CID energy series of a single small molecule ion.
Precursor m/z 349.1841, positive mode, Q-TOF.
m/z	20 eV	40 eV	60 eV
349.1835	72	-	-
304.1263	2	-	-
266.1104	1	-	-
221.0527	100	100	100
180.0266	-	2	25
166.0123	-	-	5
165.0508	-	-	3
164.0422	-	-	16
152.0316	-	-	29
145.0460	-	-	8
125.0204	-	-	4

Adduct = [M+H]+
Formula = C18H22F2N4O
Smiles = CN(C)C1CCN(C(=O)c2cn(C)nc2-c2ccc(F)cc2F)CC1
